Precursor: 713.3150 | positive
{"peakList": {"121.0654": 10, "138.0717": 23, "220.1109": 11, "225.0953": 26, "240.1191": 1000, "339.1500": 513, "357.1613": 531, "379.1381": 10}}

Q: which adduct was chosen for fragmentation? [2M+H]+. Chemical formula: C20H21FN2O3. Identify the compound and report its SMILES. Cc1ccc(N2CC(C(=O)NCc3cccc(CO)c3)CC2=O)c(F)c1. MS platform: Bruker timsTOF Pro 2. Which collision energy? 20/40/60 eV combined. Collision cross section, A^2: 256.1.
